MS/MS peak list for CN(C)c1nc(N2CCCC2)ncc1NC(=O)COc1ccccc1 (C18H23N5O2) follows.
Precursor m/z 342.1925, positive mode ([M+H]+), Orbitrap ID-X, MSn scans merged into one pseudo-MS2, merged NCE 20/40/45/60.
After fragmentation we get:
71.0602 ... 37 | 164.0928 ... 85 | 177.1134 ... 75 | 178.1086 ... 216 | 179.1161 ... 46 | 194.1398 ... 207 | 206.1035 ... 40 | 206.1399 ... 158 | 220.1556 ... 175 | 221.1267 ... 49 | 234.1348 ... 132 | 342.1921 ... 1000
